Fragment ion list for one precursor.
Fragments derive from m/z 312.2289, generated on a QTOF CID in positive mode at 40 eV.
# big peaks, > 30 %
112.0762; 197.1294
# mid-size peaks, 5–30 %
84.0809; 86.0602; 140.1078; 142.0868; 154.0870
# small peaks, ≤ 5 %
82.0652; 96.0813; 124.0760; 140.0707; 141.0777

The [M+H]+ assignment implies a neutral mass of 312.2289 - 1.0073 = 311.2216 Da.
Mass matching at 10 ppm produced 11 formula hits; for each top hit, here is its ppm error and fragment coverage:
C9H29N9OS +0.1 ppm, 17%
C16H29N3O3 +2.4 ppm, 98%
C10H30N7O2P +5.7 ppm, 17%
C9H26FN9O2 +7.3 ppm, 55%
C11H27F2N7O -9.3 ppm, 17%
Chosen: C16H29N3O3. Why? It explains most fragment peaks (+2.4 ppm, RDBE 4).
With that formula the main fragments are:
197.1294 C10H17N2O2+, loss of C6H13NO
154.0870 C8H12NO2+, loss of C8H18N2O
142.0868 C7H12NO2+, loss of C9H18N2O
140.1078 C8H14NO+, loss of C8H16N2O2
112.0762 C6H10NO+, loss of C10H20N2O2
86.0602 C4H8NO+, loss of C12H22N2O2
84.0809 C5H10N+, loss of C11H20N2O3
Note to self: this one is C1COC(C(=O)N2CCCC2CN2CC(C)OC(C)C2)CN1, C16H29N3O3.
